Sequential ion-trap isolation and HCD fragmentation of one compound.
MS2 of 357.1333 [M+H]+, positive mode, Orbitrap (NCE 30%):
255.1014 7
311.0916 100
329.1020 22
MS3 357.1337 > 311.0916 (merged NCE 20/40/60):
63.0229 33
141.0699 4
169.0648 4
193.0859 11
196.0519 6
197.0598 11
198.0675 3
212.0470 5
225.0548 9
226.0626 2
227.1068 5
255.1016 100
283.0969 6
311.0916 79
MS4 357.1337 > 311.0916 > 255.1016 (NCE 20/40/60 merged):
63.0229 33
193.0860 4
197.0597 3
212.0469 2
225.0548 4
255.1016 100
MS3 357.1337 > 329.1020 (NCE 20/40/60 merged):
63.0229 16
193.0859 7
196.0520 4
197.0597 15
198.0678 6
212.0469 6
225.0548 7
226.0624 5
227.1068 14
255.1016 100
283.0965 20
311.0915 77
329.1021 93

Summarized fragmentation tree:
C20H21O6+ -(C2H6O)-> C18H15O5+ -(C2O2)-> C16H15O3+
C20H21O6+ -(C2H4)-> C18H17O6+
{"formula": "C20H20O6", "smiles": "CCCc1cc2c(=O)c(-c3ccc(C(=O)OCC)o3)coc2cc1OC"}
